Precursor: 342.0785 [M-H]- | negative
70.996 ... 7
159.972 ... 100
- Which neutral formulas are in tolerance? C10H15F6NO5 (+1.0 ppm), C15H19Cl2N3O2 (+1.0 ppm), C13H15ClFN5O3 (+3.0 ppm); 42 CHNOPSFCl formulas within 5 ppm
- Give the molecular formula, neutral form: C15H19Cl2N3O2
- Ion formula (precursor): C15H18Cl2N3O2-
- Elucidated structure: O=C(Nc1ccc(Cl)c(Cl)c1)NC1CN(C2CCOCC2)C1
- What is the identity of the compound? 1-(3,4-Dichlorophenyl)-3-[1-(oxan-4-yl)azetidin-3-yl]urea
- Instrument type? Orbitrap ID-X
- CE: NCE 30
